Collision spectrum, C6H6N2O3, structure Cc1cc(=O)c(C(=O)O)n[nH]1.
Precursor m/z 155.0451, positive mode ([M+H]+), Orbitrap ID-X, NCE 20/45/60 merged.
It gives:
(53.0022,4%) | (53.0385,23%) | (54.0338,22%) | (67.0178,5%) | (67.0291,5%) [C3H3N2+] | (109.0395,16%) [C5H5N2O+] | (127.0501,27%) [C5H7N2O2+] | (155.0450,100%) [C6H7N2O3+]
